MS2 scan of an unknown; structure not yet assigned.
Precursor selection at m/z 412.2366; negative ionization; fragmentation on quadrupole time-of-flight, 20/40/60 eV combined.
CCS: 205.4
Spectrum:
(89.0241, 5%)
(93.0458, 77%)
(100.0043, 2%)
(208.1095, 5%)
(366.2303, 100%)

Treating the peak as [M+HCOO]- leaves a neutral of 412.2366 - 44.9982 = 367.2384 Da.
23 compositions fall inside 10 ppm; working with C21H29N5O (+3.2 ppm; RDBE 10).
Annotated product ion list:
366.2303 C21H28N5O-, loss of formic acid from the adduct (CH2O2)
93.0458 C5H5N2-, loss of C17H25N3O3
Output: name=8-benzyl-N-[1-(1H-pyrazol-4-yl)ethyl]-2,8-diazaspiro[4.5]decane-2-carboxamide; formula=C21H29N5O; smiles=C1CN(Cc2ccccc2)CCC12CCN(C(=O)NC(C)c1cn[nH]c1)C2
Isomeric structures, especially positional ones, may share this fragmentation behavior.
